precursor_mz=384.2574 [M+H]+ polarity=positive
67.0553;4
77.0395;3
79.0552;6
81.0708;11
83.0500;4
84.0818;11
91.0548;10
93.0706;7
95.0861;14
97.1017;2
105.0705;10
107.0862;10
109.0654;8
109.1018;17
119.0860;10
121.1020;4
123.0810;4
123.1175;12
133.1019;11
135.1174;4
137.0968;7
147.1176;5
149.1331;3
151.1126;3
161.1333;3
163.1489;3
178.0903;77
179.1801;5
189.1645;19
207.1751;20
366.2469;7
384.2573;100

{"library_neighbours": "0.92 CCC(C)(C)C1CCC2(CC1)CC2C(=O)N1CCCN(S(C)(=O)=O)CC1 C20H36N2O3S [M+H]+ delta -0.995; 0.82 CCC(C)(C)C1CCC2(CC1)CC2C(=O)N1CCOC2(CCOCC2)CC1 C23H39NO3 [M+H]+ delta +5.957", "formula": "C21H37NO3S", "fragments": "207.1751 C14H23O+, 189.1645 C14H21+, 178.0903 C7H16NO2S+, 123.1175 C9H15+, 109.1018 C8H13+, 95.0861 C7H11+, 84.0818 C5H10N+, 81.0708 C6H9+", "smiles": "CCC(C)(C)C1CCC2(CC1)CC2C(=O)N1CCC(S(=O)(=O)CC)CC1", "instrument": "Bruker timsTOF Pro 2", "collision_energy": "stepped 20/40/60 eV", "ccs": "199.1"}
